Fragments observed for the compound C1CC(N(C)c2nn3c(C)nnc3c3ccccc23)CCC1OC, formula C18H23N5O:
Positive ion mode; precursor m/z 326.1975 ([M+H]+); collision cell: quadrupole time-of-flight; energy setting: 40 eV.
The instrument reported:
(326.198 10%)
(214.109 100%)
(212.093 10%)
(185.083 13%)
(171.079 12%)
(145.077 33%)
(128.050 10%)
(117.057 12%)
(110.097 13%)
(81.070 34%)
(79.054 12%)
CCS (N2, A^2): 181.3
